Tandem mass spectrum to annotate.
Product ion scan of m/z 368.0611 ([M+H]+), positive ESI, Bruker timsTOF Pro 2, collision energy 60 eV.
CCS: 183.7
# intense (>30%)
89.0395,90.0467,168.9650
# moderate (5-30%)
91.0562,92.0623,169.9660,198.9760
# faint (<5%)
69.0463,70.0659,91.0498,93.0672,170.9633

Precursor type [M+H]+; M(neutral) = 368.0611 - 1.0073 = 367.0538 Da.
Allowing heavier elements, C15H18BrN3O3 fits at +1.8 ppm (RDBE 8).
Peak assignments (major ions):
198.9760 C8H8BrO+, loss of C7H11N3O2
168.9650 C7H6Br+, loss of C8H13N3O3
92.0623 C7H8+, loss of C8H11BrN3O3
91.0562 C7H7+, loss of C8H12BrN3O3; benzyl/tropylium
90.0467 C7H6+, loss of C8H13BrN3O3
89.0395 C7H5+, loss of C8H14BrN3O3
70.0659 C4H8N+, loss of C11H11BrN2O3
Explained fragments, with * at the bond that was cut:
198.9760 *Cc1cc(Br)ccc1OC
168.9650 *Cc1cc(Br)ccc1*
70.0659 *CN(*)C1CC1
Our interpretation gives N-[(5-bromo-2-methoxyphenyl)methyl]-3-cyclopropyl-4-oxoimidazolidine-1-carboxamide (C15H18BrN3O3): COc1ccc(Br)cc1CNC(=O)N1CC(=O)N(C2CC2)C1
